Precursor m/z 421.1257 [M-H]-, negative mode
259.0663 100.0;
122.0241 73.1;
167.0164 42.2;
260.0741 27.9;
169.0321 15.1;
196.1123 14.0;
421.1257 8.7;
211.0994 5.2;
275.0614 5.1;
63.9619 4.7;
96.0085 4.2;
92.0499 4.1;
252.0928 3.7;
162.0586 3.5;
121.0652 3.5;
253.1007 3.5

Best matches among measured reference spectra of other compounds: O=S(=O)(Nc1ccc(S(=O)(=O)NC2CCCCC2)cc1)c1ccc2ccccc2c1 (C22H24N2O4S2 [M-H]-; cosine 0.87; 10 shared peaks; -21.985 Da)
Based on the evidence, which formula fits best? C20H26N2O4S2
Give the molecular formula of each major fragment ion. 260.0741 C14H14NO2S-, 259.0663 C14H13NO2S-, 252.0928 C12H16N2O2S-, 169.0321 C8H9O2S-, 167.0164 C8H7O2S-, 162.0586 C6H12NO2S-, 92.0499 C6H6N-, 63.9619 O2S-
Going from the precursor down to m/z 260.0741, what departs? C6H11NO2S
Detected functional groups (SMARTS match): aniline nitrogen, sulfonamide, benzene ring
Structural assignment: Cc1ccc(C)c(S(=O)(=O)Nc2ccc(S(=O)(=O)NC3CCCCC3)cc2)c1
MS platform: Orbitrap ID-X
Collision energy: NCE 60
